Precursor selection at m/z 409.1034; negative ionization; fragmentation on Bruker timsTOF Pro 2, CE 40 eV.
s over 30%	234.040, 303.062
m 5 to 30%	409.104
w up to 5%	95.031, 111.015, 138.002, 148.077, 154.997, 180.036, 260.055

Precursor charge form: [M-H]-
Which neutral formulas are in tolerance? C22H19FN2O3S (+1.5 ppm), C15H29Cl2FO5S (+2.4 ppm), C30H18S (-5.5 ppm), C22H22ClF3S (+5.8 ppm); 220 CHNOPSFCl formulas within 10 ppm
What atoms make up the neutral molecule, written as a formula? C22H19FN2O3S
Proposed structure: c1c(F)cccc1C(=O)Nc1cc(C)c(C(=O)N2CCOc3ccccc3C2)s1
What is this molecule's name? 3-fluoro-N-[4-methyl-5-(2,3,4,5-tetrahydro-1,4-benzoxazepine-4-carbonyl)thiophen-2-yl]benzamide
